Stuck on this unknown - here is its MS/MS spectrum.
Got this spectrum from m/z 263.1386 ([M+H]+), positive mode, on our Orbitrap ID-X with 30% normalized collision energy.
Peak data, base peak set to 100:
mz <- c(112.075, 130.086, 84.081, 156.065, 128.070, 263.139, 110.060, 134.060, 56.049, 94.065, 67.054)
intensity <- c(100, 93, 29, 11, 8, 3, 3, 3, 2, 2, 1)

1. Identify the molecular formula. C14H18N2O3
2. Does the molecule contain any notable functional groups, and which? carboxylic acid, urea, benzene ring, piperidine
3. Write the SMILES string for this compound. Cc1cccc(NC(=O)N2CCC(C(=O)O)CC2)c1
4. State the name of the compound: 1-[(3-methylphenyl)carbamoyl]piperidine-4-carboxylic acid
